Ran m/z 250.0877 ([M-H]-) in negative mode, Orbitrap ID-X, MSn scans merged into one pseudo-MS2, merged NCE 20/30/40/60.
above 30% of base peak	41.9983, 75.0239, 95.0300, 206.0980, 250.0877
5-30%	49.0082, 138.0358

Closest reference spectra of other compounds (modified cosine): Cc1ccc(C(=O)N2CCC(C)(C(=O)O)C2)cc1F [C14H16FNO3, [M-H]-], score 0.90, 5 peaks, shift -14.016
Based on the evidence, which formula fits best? C13H14FNO3
Losses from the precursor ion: CO2 (carbon dioxide) to 206.0980
Best-matching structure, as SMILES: O=C(O)C1CCCN(C(=O)c2ccc(F)cc2)C1
